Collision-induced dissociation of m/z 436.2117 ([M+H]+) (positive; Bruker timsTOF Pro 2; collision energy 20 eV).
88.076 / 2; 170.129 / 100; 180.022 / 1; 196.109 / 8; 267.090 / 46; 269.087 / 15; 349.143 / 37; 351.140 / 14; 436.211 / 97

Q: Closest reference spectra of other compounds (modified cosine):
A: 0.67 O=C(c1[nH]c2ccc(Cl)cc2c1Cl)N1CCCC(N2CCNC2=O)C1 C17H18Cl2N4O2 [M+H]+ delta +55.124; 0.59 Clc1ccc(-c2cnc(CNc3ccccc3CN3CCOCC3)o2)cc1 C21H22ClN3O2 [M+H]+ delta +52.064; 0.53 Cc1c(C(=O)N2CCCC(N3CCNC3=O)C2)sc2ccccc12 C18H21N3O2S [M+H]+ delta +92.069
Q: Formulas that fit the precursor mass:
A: C21H30ClN5O3 (+1.6 ppm), C14H33N3O12 (-4.6 ppm), C13H35FN7O2PS2 (+6.6 ppm); 125 CHNOPSFCl formulas within 10 ppm
Q: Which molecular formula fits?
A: C21H30ClN5O3
Q: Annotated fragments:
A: 349.143 C17H22ClN4O2+, 267.090 C13H16ClN2O2+, 196.109 C9H14N3O2+, 170.129 C8H16N3O+
Q: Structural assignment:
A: O=C(NCC(c1ccc(Cl)cc1)N1CCOCC1)N1CCC(N2CCNC2=O)CC1
